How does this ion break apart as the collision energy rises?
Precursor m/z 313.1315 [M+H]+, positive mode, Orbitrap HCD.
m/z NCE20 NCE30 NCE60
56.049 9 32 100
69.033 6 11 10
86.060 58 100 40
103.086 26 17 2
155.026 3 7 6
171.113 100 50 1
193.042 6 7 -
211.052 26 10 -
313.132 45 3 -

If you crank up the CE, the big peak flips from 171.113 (C8H15N2O2+) to 56.049 (C3H6N+).
Q: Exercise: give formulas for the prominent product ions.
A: 211.052 C11H12ClO2+; 171.113 C8H15N2O2+; 103.086 C4H11N2O+; 86.060 C4H8NO+; 69.033 C4H5O+; 56.049 C3H6N+
Q: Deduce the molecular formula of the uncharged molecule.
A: C15H21ClN2O3
Q: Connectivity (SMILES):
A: Cc1cc(Cl)ccc1OCCCC(=O)NN1CCOCC1
